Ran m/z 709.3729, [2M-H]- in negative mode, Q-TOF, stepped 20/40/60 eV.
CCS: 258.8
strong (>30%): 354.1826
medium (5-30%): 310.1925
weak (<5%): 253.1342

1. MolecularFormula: C20H25N3O3
2. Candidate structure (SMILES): CCN(C(=O)c1ccc(-n2nc(C)c(CCC(=O)O)c2C)cc1)C1CC1
